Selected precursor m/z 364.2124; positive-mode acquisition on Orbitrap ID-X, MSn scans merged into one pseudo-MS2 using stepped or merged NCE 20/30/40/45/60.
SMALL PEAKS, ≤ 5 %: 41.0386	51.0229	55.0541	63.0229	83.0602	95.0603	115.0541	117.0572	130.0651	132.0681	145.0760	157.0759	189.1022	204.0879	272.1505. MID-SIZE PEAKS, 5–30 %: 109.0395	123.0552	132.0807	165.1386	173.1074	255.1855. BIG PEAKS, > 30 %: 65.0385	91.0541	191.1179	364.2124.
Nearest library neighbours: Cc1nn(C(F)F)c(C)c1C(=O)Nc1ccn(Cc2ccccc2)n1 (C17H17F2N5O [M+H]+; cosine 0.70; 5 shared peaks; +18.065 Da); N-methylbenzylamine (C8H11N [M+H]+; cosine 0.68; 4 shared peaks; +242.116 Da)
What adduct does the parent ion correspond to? [M+H]+
What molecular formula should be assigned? C21H25N5O
Main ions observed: 191.1179 C11H15N2O+, 173.1074 C11H13N2+, 123.0552 C6H7N2O+, 109.0395 C5H5N2O+, 91.0541 C7H7+
Any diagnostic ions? 91.0541 = benzyl/tropylium
Top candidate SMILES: C1CCCC(c2nn(C)cc2C(=O)Nc2cnn(Cc3ccccc3)c2)C1
